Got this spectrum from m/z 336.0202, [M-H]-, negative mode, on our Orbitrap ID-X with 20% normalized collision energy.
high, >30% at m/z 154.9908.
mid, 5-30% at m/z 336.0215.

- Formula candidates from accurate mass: C16H13Cl2NO3 (+0.7 ppm), C11H10ClF2N3O5 (-0.7 ppm), C12H8FN5O4S (-1.9 ppm), C14H9ClFN3O4 (+2.7 ppm), C18H3F4N3 (+3.5 ppm); 48 CHNOPSFCl formulas within 5 ppm
- Write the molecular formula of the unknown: C16H13Cl2NO3
- Product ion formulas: 154.9908 C7H4ClO2-
- Which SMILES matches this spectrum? Cc1ccc(Cl)cc1NC(=O)COC(=O)c1cccc(Cl)c1
